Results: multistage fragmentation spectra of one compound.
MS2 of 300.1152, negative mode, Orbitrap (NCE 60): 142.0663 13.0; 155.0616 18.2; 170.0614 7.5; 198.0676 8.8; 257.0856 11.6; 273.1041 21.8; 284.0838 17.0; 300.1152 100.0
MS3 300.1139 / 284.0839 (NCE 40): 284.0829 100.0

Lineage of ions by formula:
C19H14N3O-, minus CH4 gives C18H10N3O-
1. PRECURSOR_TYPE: [M-H]-
2. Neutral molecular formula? C19H15N3O
3. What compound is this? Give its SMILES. Cc1[nH]n2c(=O)cc(-c3ccccc3)nc2c1-c1ccccc1
